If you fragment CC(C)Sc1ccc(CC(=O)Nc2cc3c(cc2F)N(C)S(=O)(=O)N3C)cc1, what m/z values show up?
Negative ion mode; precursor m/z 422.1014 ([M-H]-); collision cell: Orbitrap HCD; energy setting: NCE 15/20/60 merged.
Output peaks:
mz,intensity,formula
122.0191,999,
165.0340,31,
165.0736,88,C10H13S-
180.0571,179,
190.0417,22,
192.0570,58,
279.0472,75,
280.0553,28,C15H10N3OS-
295.0780,53,
338.1325,121,C19H20N3OS-
358.1385,591,C19H21FN3OS-
422.1009,36,C19H21FN3O3S2-
